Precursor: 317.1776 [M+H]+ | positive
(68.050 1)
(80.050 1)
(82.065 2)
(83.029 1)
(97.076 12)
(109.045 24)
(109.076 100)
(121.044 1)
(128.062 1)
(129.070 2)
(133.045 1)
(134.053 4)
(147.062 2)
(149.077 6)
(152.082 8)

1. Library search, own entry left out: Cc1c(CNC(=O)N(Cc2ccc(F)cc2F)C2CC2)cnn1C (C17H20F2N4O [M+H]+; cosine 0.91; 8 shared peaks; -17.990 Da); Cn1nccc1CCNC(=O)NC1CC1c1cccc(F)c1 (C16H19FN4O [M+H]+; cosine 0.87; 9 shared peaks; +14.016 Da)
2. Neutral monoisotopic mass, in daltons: 316.1699
3. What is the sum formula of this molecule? C17H21FN4O
4. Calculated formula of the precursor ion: C17H22FN4O+
5. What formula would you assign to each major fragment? 152.082 C7H10N3O+, 149.077 C10H10F+, 134.053 C9H7F+, 109.076 C6H9N2+, 109.045 C7H6F+, 97.076 C5H9N2+
6. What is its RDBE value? 9
7. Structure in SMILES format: Cc1c(CNC(=O)N2CCCC2c2ccc(F)cc2)cnn1C
8. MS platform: Bruker timsTOF Pro 2
9. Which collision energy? 60 eV
10. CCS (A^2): 176.0
